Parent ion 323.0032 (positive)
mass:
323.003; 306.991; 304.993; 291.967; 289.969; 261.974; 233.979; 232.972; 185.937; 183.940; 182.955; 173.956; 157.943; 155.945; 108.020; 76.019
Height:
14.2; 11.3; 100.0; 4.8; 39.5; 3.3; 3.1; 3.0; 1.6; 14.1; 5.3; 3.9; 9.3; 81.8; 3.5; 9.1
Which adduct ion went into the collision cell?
[M+H]+
Give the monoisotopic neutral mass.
321.9953
Based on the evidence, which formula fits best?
C13H11BrN2O3
Precursor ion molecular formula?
C13H12BrN2O3+
What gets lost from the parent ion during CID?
H2O (water) to 304.993
Report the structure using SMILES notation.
COc1cccc(NC(=O)c2ccc(Br)cn2)c1O
MS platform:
Bruker timsTOF Pro 2
Which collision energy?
20/40/60 eV combined
CCS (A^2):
161.2
